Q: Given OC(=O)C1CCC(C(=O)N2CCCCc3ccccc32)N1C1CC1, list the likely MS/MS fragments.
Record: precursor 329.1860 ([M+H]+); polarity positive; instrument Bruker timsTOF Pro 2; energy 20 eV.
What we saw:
≤ 5 % at m/z 108.0813,176.1071.
5–30 % at m/z 110.0968,243.1496.
> 30 % at m/z 154.0866,283.1809,285.1965,329.1864.
